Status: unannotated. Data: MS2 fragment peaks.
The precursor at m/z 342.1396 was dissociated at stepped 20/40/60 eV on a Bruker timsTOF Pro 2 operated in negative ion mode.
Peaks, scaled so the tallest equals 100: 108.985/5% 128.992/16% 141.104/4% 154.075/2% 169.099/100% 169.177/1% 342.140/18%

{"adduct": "[M-H]-", "neutral_mass": "343.1463", "precursor_ion": "C16H22ClFN3O2-", "fragments": "169.099 C8H13N2O2-, 141.104 C7H13N2O-, 128.992 C6H3ClF-, 108.985 C6H2Cl-", "formula": "C16H23ClFN3O2", "rdbe": "6", "groups": "amide; urea; benzene ring; aryl fluoride; aryl chloride", "smiles": "c1cc(CN(C)C(=O)NC(C)C(=O)NC(C)CC)cc(F)c1Cl", "name": "N-(butan-2-yl)-2-({[(4-chloro-3-fluorophenyl)methyl](methyl)carbamoyl}amino)propanamide"}
